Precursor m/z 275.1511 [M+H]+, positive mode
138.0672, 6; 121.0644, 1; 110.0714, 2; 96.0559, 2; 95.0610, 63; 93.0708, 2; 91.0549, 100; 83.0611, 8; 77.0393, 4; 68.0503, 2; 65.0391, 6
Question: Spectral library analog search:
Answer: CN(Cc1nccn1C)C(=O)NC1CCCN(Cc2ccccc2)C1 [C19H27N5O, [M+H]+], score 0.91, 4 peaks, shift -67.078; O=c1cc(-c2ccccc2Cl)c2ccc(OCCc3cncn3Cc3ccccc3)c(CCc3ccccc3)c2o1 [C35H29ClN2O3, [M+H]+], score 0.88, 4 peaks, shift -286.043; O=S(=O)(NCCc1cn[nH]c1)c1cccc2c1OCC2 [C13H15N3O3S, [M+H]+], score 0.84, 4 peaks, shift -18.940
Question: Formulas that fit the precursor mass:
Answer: C9H21F3N4S (-0.3 ppm), C11H19FN4O3 (-1.1 ppm), C6H20ClFN8O (+2.0 ppm), C14H18N4O2 (+3.1 ppm), C13H22O6 (+8.0 ppm); 13 CHNOPSFCl formulas within 10 ppm
Question: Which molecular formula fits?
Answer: C14H18N4O2
Question: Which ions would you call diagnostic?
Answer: 91.0549 = benzyl/tropylium; 77.0393 = phenyl
Question: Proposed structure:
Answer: COc1ccccc1CNC(=O)NCc1ccnn1C
Question: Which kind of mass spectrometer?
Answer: Bruker timsTOF Pro 2
Question: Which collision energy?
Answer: 60 eV
Question: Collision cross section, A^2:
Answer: 167.2
